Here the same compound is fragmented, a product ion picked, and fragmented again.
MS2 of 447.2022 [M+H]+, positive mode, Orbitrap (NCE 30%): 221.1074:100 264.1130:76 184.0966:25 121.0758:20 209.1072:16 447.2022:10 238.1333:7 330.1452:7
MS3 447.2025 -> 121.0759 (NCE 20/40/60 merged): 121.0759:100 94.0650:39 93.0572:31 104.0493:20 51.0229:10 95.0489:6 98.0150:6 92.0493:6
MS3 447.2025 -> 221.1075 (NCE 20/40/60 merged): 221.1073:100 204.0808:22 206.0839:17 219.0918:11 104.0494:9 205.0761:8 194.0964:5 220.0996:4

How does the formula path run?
C25H27N4O4+ -(C18H18N2O4)-> C7H9N2+
C25H27N4O4+ -(C10H14N2O4)-> C15H13N2+
What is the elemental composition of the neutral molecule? C25H26N4O4
Any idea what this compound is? 1-[2-(1H-INDOL-3-YL)-2-(PYRIDIN-3-YL)ETHYL]-3-(3,4,5-TRIMETHOXYPHENYL)UREA
Deduced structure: COc1cc(NC(=O)NCC(c2cccnc2)c2c[nH]c3ccccc23)cc(OC)c1OC
